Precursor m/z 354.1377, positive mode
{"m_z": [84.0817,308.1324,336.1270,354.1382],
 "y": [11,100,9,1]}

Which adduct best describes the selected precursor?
[M+H]+
Neutral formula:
C17H23NO5S
Structure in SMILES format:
O=C(O)C1CCCCN1C(=O)CS(=O)(=O)CCCc1ccccc1
MS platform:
Bruker timsTOF Pro 2
Energy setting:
20 eV
Collision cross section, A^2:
177.1
